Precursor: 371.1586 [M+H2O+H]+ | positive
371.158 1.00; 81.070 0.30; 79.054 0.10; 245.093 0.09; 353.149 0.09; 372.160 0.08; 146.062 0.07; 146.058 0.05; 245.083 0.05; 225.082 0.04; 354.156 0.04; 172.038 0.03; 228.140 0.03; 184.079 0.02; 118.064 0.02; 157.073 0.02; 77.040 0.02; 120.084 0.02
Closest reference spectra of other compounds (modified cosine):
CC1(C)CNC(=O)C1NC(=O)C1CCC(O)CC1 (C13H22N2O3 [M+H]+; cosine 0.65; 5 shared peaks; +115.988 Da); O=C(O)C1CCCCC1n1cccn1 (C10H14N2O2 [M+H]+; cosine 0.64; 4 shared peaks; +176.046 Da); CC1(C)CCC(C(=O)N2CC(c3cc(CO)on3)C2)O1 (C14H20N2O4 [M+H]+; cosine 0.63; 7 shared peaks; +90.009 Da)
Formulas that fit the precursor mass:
C13H25N2O7P (+2.3 ppm), C20H20N2O4 (-4.4 ppm), C12H22ClFN6O3 (-5.2 ppm), C13H25F4O4P (-5.4 ppm); 75 CHNOPSFCl formulas within 10 ppm
So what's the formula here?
C20H20N2O4
Annotate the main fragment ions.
245.093 C13H13N2O3+; 81.070 C6H9+; 79.054 C6H7+
Molecular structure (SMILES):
COc1ccc(C(CCO)NC(=O)c2c[nH]c(=O)c3ccccc23)cc1
Instrument:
Bruker timsTOF Pro 2
Which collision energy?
20/40/60 eV combined
CCS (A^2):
187.2
